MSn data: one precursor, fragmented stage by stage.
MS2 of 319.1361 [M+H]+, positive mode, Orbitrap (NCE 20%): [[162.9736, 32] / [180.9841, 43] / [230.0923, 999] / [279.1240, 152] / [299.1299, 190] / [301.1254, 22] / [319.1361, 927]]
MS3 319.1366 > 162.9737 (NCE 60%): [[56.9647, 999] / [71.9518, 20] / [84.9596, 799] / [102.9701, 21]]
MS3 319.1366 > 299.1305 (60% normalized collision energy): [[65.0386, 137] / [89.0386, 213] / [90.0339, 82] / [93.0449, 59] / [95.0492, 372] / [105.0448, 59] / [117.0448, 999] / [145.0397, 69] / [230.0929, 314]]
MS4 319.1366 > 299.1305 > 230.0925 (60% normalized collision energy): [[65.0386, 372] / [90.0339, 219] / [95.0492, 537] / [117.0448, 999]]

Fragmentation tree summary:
C16H17F2N4O+ -(FH)-> C16H16FN4O+
{"formula": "C16H16F2N4O", "smiles": "n1(-c2ccccc2)nc(C(=O)NC2(C(F)F)CC2)nc1C1CC1"}
